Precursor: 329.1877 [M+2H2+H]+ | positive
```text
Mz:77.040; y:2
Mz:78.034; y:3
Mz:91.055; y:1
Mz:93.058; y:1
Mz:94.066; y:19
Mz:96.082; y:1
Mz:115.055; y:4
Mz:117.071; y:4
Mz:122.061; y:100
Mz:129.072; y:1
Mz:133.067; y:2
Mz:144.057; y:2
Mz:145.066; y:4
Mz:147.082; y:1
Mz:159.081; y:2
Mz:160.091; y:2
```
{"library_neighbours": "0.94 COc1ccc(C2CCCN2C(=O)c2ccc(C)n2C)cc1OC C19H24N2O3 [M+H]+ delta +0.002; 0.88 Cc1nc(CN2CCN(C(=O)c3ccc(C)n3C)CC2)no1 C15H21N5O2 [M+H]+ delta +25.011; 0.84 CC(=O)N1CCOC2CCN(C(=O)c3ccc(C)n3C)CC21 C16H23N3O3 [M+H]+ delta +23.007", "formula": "C16H24N2O3S", "precursor_ion": "C16H29N2O3S+", "smiles": "CCN(C)c1ccccc1NC(=O)CS(=O)(=O)C1CCCC1", "instrument": "Bruker timsTOF Pro 2", "collision_energy": "60 eV", "ccs": "180.7"}
